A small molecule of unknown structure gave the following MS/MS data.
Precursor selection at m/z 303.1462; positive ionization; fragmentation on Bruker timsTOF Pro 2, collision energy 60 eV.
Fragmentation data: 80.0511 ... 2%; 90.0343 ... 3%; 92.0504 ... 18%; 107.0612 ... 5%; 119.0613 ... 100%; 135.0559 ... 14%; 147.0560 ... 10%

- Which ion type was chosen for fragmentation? [M+H]+
- Monoisotopic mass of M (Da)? 302.1379
- Formula, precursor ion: C15H19N4O3+
- What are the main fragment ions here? 147.0560 C8H7N2O+; 135.0559 C7H7N2O+; 119.0613 C7H7N2+
- Any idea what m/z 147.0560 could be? C8H7N2O+
- From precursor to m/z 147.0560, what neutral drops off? C7H12N2O2
- Give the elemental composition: C15H18N4O3
- Number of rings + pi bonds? 9
- What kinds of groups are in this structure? methoxy; benzene ring; imidazole
- Any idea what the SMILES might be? CCCn1c(=O)n(Cc2nc(COC)no2)c2ccccc21
